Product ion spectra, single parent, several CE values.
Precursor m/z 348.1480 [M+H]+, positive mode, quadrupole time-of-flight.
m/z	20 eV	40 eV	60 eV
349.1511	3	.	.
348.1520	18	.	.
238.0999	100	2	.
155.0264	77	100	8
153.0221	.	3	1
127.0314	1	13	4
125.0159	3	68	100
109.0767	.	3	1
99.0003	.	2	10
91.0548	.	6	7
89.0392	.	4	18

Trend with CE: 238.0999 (C13H17ClNO+) dominant early, 125.0159 (C7H6Cl+) dominant late.
{"fragments": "238.0999 C13H17ClNO+, 155.0264 C8H8ClO+, 127.0314 C7H8Cl+, 125.0159 C7H6Cl+, 99.0003 C5H4Cl+, 89.0392 C7H5+", "formula": "C18H22ClN3O2", "smiles": "COc1ccc(Cl)cc1CNC1(c2noc(C3CC3)n2)CCCC1"}
